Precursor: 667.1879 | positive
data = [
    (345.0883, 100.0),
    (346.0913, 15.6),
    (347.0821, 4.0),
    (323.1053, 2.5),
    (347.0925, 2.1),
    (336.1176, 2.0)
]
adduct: [2M+Na]+
formula: C15H18N2O4S
instrument: Bruker timsTOF Pro 2
collision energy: 20/40/60 eV combined
ccs: 233.1
